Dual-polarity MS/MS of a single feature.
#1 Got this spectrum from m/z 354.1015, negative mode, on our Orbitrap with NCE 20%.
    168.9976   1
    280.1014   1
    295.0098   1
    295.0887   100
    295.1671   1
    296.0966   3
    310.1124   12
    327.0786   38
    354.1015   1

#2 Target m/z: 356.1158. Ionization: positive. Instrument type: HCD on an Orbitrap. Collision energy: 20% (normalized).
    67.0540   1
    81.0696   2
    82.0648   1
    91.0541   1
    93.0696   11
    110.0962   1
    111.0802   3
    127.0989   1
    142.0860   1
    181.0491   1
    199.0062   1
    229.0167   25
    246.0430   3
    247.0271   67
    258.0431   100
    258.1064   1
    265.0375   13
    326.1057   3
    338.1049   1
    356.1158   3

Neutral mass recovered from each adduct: 355.1088 from 354.1015 as [M-H]-; 355.1085 from 356.1158 as [M+H]+.
{"formula": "C16H21NO6S", "fragments": "from the [M+H]+ precursor, 258.0431 C10H12NO5S+; 229.0167 C9H9O5S+; 93.0696 C7H9+", "smiles": "COc1ccc(CC(=O)O)cc1S(=O)(=O)N1CCC2(CCO2)CC1"}
